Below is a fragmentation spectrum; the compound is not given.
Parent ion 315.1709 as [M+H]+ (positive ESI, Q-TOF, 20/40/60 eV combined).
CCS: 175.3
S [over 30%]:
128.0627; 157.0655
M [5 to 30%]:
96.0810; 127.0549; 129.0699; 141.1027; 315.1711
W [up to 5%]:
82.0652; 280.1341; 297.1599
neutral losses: H2O (water) to 297.1599
formula: C18H22N2O3
smiles: NC(=O)CC1(O)CCCN(C(=O)c2ccc3c(c2)CCC=C3)C1
